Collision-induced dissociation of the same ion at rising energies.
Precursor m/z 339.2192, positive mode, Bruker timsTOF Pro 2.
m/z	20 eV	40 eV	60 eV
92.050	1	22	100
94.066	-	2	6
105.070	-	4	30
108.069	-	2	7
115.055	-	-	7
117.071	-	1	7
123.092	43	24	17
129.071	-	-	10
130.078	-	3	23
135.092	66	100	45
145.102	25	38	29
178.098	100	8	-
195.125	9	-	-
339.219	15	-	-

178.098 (C9H12N3O+) is most intense at low collision energy but is overtaken by 92.050 (C6H6N+) at high collision energy.
{"adduct": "[M+H]+", "fragments": "178.098 C9H12N3O+; 145.102 C11H13+; 135.092 C8H11N2+; 130.078 C10H10+; 129.071 C10H9+; 123.092 C7H11N2+; 105.070 C8H9+; 92.050 C6H6N+", "formula": "C20H26N4O", "smiles": "C(=O)(NCc1cccnc1N(C)C)NC1CCCc2ccc(C)cc21"}
